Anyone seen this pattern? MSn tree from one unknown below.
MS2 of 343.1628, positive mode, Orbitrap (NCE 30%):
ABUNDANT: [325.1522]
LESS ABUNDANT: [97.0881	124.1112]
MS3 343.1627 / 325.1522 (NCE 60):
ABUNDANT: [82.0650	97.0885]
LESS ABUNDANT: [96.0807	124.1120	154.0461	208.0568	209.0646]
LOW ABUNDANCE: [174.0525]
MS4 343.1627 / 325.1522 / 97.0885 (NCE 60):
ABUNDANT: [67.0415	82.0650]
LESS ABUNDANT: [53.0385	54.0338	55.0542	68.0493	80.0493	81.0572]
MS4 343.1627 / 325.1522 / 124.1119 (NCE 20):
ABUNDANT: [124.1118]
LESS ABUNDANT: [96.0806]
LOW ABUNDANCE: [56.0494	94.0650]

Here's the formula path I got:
C17H22F3N2O2+, minus H2O gives C17H20F3N2O+, minus C11H9F3NO gives C6H11N+
C17H22F3N2O2+, minus H2O gives C17H20F3N2O+, minus C9H6F3NO gives C8H14N+
ADDUCT	[M+H]+
FORMULA	C17H21F3N2O2
SMILES	CC1(O)CCCN(C2CCN(c3ccccc3C(F)(F)F)C2=O)C1
